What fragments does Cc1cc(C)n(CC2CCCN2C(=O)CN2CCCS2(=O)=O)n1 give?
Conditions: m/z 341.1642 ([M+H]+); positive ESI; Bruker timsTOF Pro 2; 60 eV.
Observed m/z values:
68.0496 13
70.0654 25
80.0496 7
82.0652 36
84.0809 95
96.0447 6
96.0812 19
97.0888 24
98.0476 5
109.0763 14
112.0760 100
123.0922 7
124.0637 8
124.0761 9
125.0838 24
134.0277 73
137.0712 23
152.0952 46
153.1026 46
179.1193 9
